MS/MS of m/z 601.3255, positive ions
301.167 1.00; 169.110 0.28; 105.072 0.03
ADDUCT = [2M+H]+
NEUTRAL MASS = 300.1586
FORMULA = C16H20N4O2
FRAGMENTS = 301.167 C16H21N4O2+, 169.110 C7H13N4O+, 105.072 C8H9+
GROUPS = amide, benzene ring, piperidine
SMILES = O=C(CCc1ccccc1)N1CCC(c2nc(=O)[nH][nH]2)CC1
INSTRUMENT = Bruker timsTOF Pro 2
COLLISION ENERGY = 40 eV
CCS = 230.6
